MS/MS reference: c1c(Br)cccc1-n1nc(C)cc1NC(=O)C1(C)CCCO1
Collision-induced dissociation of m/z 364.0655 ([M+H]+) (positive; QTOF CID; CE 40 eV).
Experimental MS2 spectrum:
#ProductMz  relative abundance
85.066  17
132.069  15
173.096  3
183.976  3
210.987  4
252.014  100
277.993  4
Collision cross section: 176.8
